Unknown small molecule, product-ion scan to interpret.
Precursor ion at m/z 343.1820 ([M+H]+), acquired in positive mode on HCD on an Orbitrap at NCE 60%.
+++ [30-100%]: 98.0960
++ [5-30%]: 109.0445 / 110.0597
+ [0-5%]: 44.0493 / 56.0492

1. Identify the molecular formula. C20H23FN2O2
2. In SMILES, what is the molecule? Cc1cccnc1OCC1CCN(C(=O)Cc2ccc(F)cc2)CC1
